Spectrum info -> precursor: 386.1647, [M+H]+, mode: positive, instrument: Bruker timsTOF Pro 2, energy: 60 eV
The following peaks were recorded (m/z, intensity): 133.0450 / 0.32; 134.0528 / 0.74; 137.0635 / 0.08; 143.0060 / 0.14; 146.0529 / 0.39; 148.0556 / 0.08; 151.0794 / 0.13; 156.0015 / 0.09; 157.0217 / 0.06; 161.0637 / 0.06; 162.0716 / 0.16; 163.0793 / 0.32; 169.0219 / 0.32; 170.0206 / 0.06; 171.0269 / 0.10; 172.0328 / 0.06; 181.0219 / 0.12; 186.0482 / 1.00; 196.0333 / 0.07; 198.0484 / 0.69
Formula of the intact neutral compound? C18H25ClFN3O3. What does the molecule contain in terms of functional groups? carboxylic acid, tertiary amine, urea, benzene ring, pyrrolidine, aryl fluoride, aryl chloride. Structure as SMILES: CC(C)(C)N1CCC(NC(=O)NCCC(=O)O)C1c1ccc(Cl)c(F)c1.
